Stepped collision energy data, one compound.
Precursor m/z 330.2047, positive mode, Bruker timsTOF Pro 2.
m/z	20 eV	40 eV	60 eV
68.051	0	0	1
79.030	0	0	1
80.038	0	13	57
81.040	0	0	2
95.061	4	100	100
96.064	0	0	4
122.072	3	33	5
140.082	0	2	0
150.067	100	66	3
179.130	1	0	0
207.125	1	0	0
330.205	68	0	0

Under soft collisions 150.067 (C7H8N3O+) leads; under hard collisions 95.061 (C5H7N2+) leads.
adduct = [M+H]+
formula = C16H23N7O
smiles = CCc1nc(C2CCN(C(=O)c3cnc(N(C)C)cn3)CC2)n[nH]1
